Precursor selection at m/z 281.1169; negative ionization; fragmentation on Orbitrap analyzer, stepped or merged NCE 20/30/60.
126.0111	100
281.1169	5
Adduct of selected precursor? [M-H]-. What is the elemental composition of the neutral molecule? C13H19ClN4O. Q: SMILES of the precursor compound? O=C(NCCN1CCNCC1)Nc1ccc(Cl)cc1.
